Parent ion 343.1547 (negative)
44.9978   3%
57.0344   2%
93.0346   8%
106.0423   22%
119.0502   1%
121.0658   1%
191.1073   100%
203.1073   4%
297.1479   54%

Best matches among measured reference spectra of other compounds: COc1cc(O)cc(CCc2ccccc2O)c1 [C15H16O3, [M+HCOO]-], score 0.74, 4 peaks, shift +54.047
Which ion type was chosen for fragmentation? [M+HCOO]-
Formulas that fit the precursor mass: C9H20F2N6O3 (0.0 ppm), C19H22O3 (-1.3 ppm), C14H23ClN4O (+1.5 ppm), C12H22N6OS (-3.6 ppm), C12H28ClN2O2P (-4.0 ppm); 14 CHNOPSFCl formulas within 5 ppm
Give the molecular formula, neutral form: C19H22O3
Which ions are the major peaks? 297.1479 C19H21O3-; 203.1073 C13H15O2-; 191.1073 C12H15O2-; 106.0423 C7H6O-; 93.0346 C6H5O-
Identify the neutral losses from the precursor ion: CH2O2 (formic acid from the adduct) to 297.1479
Which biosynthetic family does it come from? Shikimates and Phenylpropanoids / Diarylheptanoids / Linear diarylheptanoids
Please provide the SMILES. O=C(CCCCc1ccc(O)cc1)CCc1ccc(O)cc1
Which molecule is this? Acerogenin G
Where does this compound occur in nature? Parthenocissus tricuspidata, Curcuma kwangsiensis, Acer maximowiczianum
Instrument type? Orbitrap ID-X, MSn scans merged into one pseudo-MS2
Collision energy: NCE 15/20/40/60 merged
